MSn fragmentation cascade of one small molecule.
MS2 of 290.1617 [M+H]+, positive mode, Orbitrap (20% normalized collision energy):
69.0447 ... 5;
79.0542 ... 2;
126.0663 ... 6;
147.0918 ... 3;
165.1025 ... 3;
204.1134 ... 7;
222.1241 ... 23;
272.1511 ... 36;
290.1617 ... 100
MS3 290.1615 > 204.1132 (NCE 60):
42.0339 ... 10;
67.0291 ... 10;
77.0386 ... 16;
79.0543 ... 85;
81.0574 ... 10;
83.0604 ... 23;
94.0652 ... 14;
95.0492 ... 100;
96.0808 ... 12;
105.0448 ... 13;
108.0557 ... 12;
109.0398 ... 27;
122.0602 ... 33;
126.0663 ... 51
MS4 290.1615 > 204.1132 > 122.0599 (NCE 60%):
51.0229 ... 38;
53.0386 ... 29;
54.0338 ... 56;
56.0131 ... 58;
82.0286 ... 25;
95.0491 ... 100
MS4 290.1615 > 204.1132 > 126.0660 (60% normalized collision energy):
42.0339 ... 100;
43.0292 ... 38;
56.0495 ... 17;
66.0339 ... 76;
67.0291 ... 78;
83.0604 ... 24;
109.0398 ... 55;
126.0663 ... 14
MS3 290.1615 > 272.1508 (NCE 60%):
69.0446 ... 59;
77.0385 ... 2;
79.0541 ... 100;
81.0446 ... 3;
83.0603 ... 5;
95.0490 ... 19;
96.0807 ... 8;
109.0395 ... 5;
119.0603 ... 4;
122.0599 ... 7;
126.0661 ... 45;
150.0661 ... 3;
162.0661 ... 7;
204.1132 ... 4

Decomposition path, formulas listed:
C14H20N5O2+ -(C3H6N2O)-> C11H14N3O+ -(C4H6N2)-> C7H8NO+
C14H20N5O2+ -(C3H6N2O)-> C11H14N3O+ -(C6H6)-> C5H8N3O+
C14H20N5O2+ -(H2O)-> C14H18N5O+
Question: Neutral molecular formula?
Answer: C14H19N5O2
Question: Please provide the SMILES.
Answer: Cc1cc(=O)[nH]c(NC2CC(Cn3cccn3)CC2O)n1
Question: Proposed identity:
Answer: rac-2-{[(1R,2R)-2-hydroxy-4-[(1H-pyrazol-1-yl)methyl]cyclopentyl]amino}-6-methylpyrimidin-4-ol
